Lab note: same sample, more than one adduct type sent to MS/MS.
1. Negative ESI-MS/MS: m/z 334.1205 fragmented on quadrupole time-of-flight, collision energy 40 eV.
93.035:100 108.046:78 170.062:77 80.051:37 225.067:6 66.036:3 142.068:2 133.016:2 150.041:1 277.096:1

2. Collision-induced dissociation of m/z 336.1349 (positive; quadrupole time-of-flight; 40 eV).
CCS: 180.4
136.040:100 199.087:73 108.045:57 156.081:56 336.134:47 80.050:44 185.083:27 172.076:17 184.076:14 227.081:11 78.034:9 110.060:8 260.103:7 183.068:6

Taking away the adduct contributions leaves 335.1278 from 334.1205 as [M-H]-, 335.1276 from 336.1349 as [M+H]+.
formula: C19H17N3O3
fragments: from the [M+H]+ precursor, 199.087 C12H11N2O+; 156.081 C11H10N+; 136.040 C7H6NO2+; 108.045 C6H6NO+; 80.050 C5H6N+
smiles: Cn1ccc(C(=O)NCc2ccnc(Oc3ccccc3)c2)cc1=O
name: 1-methyl-2-oxo-N-[(2-phenoxypyridin-4-yl)methyl]-1,2-dihydropyridine-4-carboxamide
